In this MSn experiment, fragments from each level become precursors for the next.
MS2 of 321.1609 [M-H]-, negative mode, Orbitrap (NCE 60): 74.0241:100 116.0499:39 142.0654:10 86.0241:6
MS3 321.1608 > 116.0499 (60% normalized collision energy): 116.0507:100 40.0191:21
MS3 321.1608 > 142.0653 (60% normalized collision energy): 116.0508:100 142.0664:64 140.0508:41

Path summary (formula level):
C20H21N2O2- -(C12H15NO2)-> C8H6N-
C20H21N2O2- -(C10H13NO2)-> C10H8N-
Question: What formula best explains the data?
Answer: C20H22N2O2
Question: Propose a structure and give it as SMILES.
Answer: C(NC(Cc1c[nH]c2ccccc12)C(=O)O)C(C)c1ccccc1
Question: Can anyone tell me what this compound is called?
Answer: N-(2-phenylpropyl)tryptophan
